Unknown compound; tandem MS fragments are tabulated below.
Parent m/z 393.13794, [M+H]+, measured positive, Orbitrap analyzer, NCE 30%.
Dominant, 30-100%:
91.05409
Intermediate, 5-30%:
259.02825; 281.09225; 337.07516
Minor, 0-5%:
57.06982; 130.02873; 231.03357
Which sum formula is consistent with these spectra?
C21H20N4O2S
What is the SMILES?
n1nc(-c2nn(Cc3ccccc3)c(=O)c3ccccc23)oc1SC(C)CC
